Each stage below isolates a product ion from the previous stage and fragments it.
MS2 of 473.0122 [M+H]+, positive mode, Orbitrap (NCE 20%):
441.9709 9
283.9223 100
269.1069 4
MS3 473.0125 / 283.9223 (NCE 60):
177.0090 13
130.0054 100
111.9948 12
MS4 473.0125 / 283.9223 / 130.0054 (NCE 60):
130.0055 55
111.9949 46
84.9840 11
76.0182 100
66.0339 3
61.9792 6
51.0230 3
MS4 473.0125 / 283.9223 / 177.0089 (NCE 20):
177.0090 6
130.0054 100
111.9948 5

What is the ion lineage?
C19H15BrClN6O2+, minus C10H11N3O gives C9H4BrClN3O+, minus CBrO gives C8H4ClN3+
Question: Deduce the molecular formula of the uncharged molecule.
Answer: C19H14BrClN6O2
Question: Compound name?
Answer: Cyantraniliprole
Question: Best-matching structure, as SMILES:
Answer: CNC(=O)c1cc(C#N)cc(C)c1NC(=O)c1cc(Br)nn1-c1ncccc1Cl
